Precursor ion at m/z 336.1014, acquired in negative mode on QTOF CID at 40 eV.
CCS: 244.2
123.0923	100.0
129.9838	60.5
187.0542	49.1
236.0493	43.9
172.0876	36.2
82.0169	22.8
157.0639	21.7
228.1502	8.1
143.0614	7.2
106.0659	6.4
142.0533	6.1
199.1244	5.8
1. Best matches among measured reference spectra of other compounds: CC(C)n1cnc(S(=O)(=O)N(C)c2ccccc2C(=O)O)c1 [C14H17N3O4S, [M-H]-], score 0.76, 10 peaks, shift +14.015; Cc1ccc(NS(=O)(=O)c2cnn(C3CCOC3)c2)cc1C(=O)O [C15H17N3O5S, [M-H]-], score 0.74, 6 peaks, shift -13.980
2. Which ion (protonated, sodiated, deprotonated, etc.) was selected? [M-H]-
3. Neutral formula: C15H19N3O4S
4. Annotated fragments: 236.0493 C10H10N3O2S-, 187.0542 C7H11N2O2S-, 129.9838 C3H2N2O2S-, 123.0923 C7H11N2-, 106.0659 C7H8N-
5. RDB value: 8
6. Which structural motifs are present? carboxylic acid, aniline nitrogen, sulfonamide, benzene ring, imidazole
7. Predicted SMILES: CC(C)Cn1cnc(S(=O)(=O)N(C)c2ccccc2C(=O)O)c1
